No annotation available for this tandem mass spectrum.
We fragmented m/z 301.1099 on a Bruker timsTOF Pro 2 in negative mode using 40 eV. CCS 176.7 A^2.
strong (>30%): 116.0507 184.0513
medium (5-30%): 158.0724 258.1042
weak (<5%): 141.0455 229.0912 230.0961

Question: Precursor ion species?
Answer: [M-H]-
Question: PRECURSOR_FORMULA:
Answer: C18H13N4O-
Question: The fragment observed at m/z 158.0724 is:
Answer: C9H8N3-
Question: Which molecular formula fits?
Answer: C18H14N4O
Question: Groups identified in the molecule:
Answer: amide, benzene ring, indole, pyrazole
Question: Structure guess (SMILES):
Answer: n1ccc(-c2cccc(NC(=O)c3cc4ccccc4[nH]3)c2)[nH]1
Question: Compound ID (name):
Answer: N-[3-(1H-pyrazol-5-yl)phenyl]-1H-indole-2-carboxamide
